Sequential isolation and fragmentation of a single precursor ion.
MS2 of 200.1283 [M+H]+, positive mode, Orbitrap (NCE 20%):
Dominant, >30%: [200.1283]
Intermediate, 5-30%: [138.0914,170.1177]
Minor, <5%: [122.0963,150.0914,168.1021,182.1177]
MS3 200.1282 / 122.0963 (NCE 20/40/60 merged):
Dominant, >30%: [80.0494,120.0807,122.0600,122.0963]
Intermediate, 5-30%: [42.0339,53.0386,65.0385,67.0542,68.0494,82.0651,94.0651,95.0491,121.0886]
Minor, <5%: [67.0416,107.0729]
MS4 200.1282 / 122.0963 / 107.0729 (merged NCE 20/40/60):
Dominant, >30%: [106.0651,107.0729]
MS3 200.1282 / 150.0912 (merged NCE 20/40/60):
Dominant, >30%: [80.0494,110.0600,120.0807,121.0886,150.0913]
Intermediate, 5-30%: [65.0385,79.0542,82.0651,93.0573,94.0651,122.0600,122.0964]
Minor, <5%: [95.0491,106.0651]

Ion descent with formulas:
C10H18NO3+, minus C2H6O3 gives C8H12N+, minus CH3 gives C7H9N+
C10H18NO3+, minus CH6O2 gives C9H12NO+
What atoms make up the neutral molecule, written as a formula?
C10H17NO3
Is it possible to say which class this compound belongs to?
Organoheterocyclic compounds > Quinuclidines > Quinuclidones
Can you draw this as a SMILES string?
C1CN2CCC1C(=O)C2(CO)COC
